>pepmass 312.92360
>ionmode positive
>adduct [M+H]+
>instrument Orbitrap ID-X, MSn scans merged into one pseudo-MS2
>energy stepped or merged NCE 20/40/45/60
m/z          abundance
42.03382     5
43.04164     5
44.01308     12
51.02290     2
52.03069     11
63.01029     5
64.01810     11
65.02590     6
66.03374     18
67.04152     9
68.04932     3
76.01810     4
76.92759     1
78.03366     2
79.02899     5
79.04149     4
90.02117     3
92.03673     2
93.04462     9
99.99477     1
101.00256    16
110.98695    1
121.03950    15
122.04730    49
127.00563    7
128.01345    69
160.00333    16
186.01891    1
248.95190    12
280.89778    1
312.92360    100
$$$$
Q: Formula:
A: C7H6ClIN2O2
Q: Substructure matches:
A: ester; methoxy; pyridine; aryl chloride
Q: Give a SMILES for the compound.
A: COC(=O)c1cc(N)nc(Cl)c1I
Q: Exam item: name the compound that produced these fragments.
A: Methyl 6-amino-2-chloro-3-iodoisonicotinate
